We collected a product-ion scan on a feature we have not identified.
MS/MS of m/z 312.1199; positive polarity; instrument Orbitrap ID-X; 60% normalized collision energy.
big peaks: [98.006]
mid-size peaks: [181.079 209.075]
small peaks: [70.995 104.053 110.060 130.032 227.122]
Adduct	[M+H]+
Precursor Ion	C14H22N3OS2+
Formula	C14H21N3OS2
Smiles	O=C(C1CCCN(Cc2cncs2)C1)N1CCSCC1
